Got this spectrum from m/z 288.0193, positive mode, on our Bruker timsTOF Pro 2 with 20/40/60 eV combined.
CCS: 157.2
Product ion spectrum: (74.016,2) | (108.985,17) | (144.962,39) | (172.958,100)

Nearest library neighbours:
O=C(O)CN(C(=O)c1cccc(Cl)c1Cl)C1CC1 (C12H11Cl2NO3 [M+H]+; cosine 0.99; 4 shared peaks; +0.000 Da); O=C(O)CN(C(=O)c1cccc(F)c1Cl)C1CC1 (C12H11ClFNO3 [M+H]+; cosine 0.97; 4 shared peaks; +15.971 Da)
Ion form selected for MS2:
[M+H]+
Empirical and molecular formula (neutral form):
C12H11Cl2NO3
Precursor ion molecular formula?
C12H12Cl2NO3+
Annotation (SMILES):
O=C(O)CN(C(=O)c1cc(Cl)ccc1Cl)C1CC1
